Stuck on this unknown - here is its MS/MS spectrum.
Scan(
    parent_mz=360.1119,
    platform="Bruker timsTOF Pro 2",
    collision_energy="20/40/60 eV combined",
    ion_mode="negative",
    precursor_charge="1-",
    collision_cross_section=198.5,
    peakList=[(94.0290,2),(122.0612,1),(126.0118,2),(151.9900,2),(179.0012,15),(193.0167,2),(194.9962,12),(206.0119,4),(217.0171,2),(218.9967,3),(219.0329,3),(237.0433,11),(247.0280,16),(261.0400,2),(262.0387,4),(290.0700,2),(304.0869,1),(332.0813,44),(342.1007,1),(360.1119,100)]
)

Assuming [M-H]-, subtracting the adduct gives 360.1119 + 1.0073 = 361.1192 Da for the neutral.
Filtering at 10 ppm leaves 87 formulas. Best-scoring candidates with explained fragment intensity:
C17H20N3O4P +0.1 ppm, 98%
C18H20ClN3O3 -0.4 ppm, 98%
C16H16FN5O4 +1.5 ppm, 98%
C10H20N9O2PS -1.8 ppm, 98%
Fragments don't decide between C18H20ClN3O3 and C17H20N3O4P here. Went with C18H20ClN3O3 (-0.4 ppm, RDBE 10).
Top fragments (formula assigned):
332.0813 C16H15ClN3O3-, loss of ethylene (C2H4)
262.0387 C12H9ClN3O2-, loss of C6H10O
247.0280 C12H8ClN2O2-, loss of C6H11NO
237.0433 C11H10ClN2O2-, loss of C7H9NO
218.9967 C10H4ClN2O2-, loss of C8H15NO
194.9962 C8H4ClN2O2-, loss of C10H15NO
179.0012 C8H4ClN2O-, loss of C10H15NO2
Fragmentation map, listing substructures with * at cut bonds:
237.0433 *C(=O)Nc1cc(Cl)ccc1C(=O)NC(C)C
218.9967 *c1nc(C(=O)Nc2cc(Cl)ccc2*)co1
194.9962 *NC(=O)c1ccc(Cl)cc1NC(*)=O
Structure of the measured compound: N-{5-chloro-2-[(propan-2-yl)carbamoyl]phenyl}-2-cyclobutyl-1,3-oxazole-4-carboxamide, C18H20ClN3O3, c1c(Cl)ccc(C(=O)NC(C)C)c1NC(=O)c1coc(C2CCC2)n1.
